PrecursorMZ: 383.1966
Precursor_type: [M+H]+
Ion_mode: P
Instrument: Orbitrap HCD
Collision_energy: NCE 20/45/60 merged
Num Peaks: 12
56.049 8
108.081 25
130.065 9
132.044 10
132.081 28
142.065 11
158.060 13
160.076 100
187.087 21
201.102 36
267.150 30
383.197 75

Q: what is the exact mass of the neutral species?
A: 382.1893
Q: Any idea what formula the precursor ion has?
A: C22H27N2O4+
Q: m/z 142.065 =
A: C10H8N+
Q: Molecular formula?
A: C22H26N2O4
Q: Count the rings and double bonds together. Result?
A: 11
Q: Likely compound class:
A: Organoheterocyclic compounds / Indolizidines
Q: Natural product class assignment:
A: Alkaloids / Tryptophan alkaloids / Simple oxindole alkaloids
Q: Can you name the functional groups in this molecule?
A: ester; lactam; methoxy; tertiary amine; benzene ring; piperidine; pyrrolidine
Q: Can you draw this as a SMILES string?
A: C=CC1CN2CCC3(C(=O)Nc4ccccc43)C2CC1C(=COC)C(=O)OC
Q: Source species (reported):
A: Uncaria rhynchophylla, Uncaria sinensis, Mitragyna speciosa, among others
